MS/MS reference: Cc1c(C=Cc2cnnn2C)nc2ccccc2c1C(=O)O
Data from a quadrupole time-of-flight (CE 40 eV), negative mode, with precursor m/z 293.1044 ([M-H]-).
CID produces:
- high: 191.0613, 205.0772
- mid: 166.0664 [C12H8N-], 206.0853, 249.1133 [C15H13N4-]
- low: 192.0814, 206.0714, 234.0877
